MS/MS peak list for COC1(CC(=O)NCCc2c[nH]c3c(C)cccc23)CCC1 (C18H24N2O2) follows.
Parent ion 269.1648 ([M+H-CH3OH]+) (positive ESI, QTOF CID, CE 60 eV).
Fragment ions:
(91.055, 9) = C7H7+
(115.055, 19) = C9H7+
(116.061, 15)
(117.058, 14) = C8H7N+
(130.066, 8) = C9H8N+
(131.073, 5) = C9H9N+
(142.066, 15) = C10H8N+
(143.074, 100) = C10H9N+
(156.082, 7) = C11H10N+
(157.088, 11) = C11H11N+
(158.097, 11) = C11H12N+
(180.081, 3)
CCS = 163.0
